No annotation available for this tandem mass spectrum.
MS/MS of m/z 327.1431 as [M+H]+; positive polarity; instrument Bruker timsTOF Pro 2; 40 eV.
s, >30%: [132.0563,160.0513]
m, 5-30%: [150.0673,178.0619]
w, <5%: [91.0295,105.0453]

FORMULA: C15H17F3N4O
SMILES: Cn1cnc2c(C(=O)N3CCCCCC3C(F)(F)F)ccnc21
